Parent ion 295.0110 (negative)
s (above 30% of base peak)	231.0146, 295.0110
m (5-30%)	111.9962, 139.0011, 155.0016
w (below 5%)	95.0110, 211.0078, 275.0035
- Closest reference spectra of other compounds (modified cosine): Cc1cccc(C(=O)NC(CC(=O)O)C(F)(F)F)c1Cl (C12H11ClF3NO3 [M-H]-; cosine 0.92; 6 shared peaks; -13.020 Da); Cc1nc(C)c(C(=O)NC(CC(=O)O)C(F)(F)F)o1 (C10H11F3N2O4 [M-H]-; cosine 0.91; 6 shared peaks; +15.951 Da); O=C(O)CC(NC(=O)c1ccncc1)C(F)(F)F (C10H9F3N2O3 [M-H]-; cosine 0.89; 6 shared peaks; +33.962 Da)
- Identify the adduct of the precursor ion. [M-H]-
- Neutral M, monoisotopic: 296.0176
- Neutral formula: C10H8ClF3N2O3
- Any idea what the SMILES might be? O=C(O)CC(NC(=O)c1ccncc1Cl)C(F)(F)F
- Instrument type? Bruker timsTOF Pro 2
- Energy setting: 20/40/60 eV combined
